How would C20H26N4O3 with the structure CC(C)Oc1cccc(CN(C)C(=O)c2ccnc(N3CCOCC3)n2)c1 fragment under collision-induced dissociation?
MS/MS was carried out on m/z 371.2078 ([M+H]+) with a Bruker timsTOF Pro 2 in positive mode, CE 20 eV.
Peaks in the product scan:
M/Z	Abund
107.0496	12
149.0965	79
221.1035	10
329.1614	7
371.2085	100
